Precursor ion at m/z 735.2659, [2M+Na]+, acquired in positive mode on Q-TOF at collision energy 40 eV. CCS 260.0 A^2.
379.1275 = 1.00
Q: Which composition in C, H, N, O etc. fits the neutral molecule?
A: C19H20N2O5
Q: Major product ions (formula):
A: 379.1275 C19H20N2NaO5+
